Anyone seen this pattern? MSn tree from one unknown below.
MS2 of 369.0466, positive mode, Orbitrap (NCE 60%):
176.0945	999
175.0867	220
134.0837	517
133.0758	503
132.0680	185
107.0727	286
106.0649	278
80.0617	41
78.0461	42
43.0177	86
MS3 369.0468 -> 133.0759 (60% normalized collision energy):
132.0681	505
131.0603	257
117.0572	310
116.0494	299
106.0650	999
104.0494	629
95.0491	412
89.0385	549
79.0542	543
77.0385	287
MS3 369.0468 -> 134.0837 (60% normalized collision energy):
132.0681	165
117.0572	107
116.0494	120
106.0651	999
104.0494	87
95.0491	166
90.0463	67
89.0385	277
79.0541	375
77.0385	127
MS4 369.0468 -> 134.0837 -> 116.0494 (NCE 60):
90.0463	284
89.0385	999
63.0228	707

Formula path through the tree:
C16H15ClFN2O3S+ -(C8H6ClFO3S)-> C8H9N2+
C16H15ClFN2O3S+ -(C8H5ClFO3S)-> C8H10N2+ -(H4N)-> C8H6N+
- Precursor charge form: [M+H]+
- Composition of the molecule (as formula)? C16H14ClFN2O3S
- What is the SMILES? Clc1cc(F)cc(S(=O)(=O)Nc2ccc3c(c2)CN(C(C)=O)C3)c1
